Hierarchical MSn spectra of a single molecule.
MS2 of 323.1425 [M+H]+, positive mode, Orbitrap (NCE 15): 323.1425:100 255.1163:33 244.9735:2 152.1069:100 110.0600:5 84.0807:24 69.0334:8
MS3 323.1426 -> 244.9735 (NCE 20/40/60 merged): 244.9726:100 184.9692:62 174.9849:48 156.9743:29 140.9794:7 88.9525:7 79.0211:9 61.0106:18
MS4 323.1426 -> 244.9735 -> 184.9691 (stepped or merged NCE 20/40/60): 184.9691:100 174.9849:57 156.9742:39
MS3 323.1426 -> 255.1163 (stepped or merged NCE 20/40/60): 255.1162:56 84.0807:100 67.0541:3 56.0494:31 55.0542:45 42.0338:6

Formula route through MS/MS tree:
C16H23N2O3S+ -(C4H4O)-> C12H19N2O2S+
Question: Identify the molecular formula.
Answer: C16H22N2O3S
Question: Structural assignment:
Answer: Cc1ccccc1S(=O)(=O)NC1CCN(C(=O)C2CC2)CC1
